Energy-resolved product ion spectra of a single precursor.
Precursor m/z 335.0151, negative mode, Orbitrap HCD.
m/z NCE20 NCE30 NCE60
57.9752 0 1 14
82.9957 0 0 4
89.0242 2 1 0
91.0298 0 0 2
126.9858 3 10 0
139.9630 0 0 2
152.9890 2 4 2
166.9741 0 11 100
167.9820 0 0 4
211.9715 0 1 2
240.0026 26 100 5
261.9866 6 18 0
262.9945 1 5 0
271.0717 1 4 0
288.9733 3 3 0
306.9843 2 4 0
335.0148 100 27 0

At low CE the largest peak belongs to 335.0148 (C14H11N2O4S2-); by high CE, 166.9741 (C6H3N2S2-) is largest.
Q: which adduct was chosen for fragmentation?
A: [M-H]-
Q: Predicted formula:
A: C14H12N2O4S2
Q: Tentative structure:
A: CCOC(=O)c1sc(NC(=O)c2ccco2)c(SC#N)c1C
